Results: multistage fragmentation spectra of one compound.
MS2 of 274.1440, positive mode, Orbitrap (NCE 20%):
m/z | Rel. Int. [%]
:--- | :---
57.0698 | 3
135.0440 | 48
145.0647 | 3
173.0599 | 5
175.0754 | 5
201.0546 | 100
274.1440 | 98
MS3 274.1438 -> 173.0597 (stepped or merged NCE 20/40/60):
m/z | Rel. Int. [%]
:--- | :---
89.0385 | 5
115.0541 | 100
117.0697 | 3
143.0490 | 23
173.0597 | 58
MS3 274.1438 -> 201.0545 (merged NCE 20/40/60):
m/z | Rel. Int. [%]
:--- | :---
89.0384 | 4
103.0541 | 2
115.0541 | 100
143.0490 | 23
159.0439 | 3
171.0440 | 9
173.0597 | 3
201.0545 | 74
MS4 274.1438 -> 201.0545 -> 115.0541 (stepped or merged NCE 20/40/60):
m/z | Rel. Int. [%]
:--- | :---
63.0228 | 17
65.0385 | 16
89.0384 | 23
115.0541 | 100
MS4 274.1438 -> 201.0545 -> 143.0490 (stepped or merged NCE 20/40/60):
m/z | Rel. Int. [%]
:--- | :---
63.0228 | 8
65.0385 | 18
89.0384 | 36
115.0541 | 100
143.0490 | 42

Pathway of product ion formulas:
C16H20NO3+ -(C5H11NO)-> C11H9O2+
C16H20NO3+ -(C4H11N)-> C12H9O3+ -(C3H2O3)-> C9H7+
C16H20NO3+ -(C4H11N)-> C12H9O3+ -(C2H2O2)-> C10H7O+
1. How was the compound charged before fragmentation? [M+H]+
2. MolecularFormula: C16H19NO3
3. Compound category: Organoheterocyclic compounds > Benzodioxoles
4. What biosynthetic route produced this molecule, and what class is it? Shikimates and Phenylpropanoids / Phenylpropanoids (C6-C3)
5. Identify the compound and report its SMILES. CC(C)CNC(=O)C=CC=Cc1ccc2c(c1)OCO2
6. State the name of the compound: Piperlonguminine
